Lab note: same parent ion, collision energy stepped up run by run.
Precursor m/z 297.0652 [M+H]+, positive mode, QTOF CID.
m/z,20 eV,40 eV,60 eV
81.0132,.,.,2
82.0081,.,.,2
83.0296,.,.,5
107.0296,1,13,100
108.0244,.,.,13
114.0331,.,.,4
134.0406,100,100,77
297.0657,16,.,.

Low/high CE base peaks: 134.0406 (C8H5FN+) / 107.0296 (C7H4F+).
{"formula": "C14H8F4N2O", "smiles": "N#Cc1ccc(Cn2cc(C(F)(F)F)ccc2=O)c(F)c1", "name": "3-fluoro-4-{[2-oxo-5-(trifluoromethyl)-1,2-dihydropyridin-1-yl]methyl}benzonitrile"}
